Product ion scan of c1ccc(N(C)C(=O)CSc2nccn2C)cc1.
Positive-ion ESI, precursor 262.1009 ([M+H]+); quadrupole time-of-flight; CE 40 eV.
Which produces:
                 mz  Relative intensity
=======================================
             71.991                   6
             77.039                   2
             79.054                   2
             81.045                   3
             82.053                  12
             83.060                  14
             91.054                  11
             93.045                   3
             94.052                   3
             95.061                  17
            100.022                   2
            113.017                  29
            120.081                  26
            127.033                 100
            146.061                   3
            148.076                   4
            155.028                  25
Ion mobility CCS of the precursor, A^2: 156.1
